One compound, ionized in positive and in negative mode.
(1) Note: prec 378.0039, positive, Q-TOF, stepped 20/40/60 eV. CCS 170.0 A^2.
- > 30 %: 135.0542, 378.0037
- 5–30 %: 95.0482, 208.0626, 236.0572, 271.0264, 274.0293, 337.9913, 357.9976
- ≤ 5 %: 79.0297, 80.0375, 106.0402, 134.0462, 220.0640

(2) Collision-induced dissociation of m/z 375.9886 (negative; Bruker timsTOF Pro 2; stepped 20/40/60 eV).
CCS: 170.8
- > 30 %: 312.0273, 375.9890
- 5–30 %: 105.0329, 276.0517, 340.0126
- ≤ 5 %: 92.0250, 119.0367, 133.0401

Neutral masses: 376.9966 from 378.0039 as [M+H]+, 376.9959 from 375.9886 as [M-H]-.
1. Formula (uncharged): C12H7ClF3N5O2S
2. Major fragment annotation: from the [M+H]+ precursor, 357.9976 C12H7ClF2N5O2S+, 337.9913 C12H6ClFN5O2S+, 134.0462 C5H4N5+
3. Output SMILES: O=S(=O)(Nc1nc2ncccn2n1)c1c(Cl)cccc1C(F)(F)F
